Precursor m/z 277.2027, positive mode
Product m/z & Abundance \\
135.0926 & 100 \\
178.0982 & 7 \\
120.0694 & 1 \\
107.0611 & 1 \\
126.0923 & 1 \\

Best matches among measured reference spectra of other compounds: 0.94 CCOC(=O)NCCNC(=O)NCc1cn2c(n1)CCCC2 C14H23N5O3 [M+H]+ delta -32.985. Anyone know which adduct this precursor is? [M+H]+. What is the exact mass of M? 276.1950. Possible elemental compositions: C15H24N4O (+1.5 ppm), C15H32S2 (+3.2 ppm), C14H29ClN2O (-5.1 ppm), C14H28O5 (+6.3 ppm), C8H21FN10 (+7.1 ppm); 7 CHNOPSFCl formulas within 10 ppm. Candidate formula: C15H24N4O. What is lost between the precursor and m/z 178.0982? C6H13N. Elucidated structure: C(NC(=O)N1CCCC(C)C1)c1cn2c(n1)CCCC2. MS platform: Bruker timsTOF Pro 2. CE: 40 eV. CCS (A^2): 171.0.
